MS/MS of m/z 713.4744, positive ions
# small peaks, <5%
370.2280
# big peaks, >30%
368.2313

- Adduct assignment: [2M+Na]+
- Suggest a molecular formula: C20H31N3O2
- Fragment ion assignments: 368.2313 C20H31N3NaO2+
- DBE: 7
- Instrument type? Bruker timsTOF Pro 2
- Collision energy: 60 eV
- CCS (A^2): 279.9
